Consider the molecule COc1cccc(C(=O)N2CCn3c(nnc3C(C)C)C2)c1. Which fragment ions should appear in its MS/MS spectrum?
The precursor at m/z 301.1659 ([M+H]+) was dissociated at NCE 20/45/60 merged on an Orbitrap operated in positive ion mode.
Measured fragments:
77.0382:6[C6H5+] 79.0539:2[C6H7+] 92.0254:3 95.0488:4[C6H7O+] 107.0487:9[C7H7O+] 125.0593:20 135.0436:90[C8H7O2+] 301.1661:100[C16H21N4O2+]
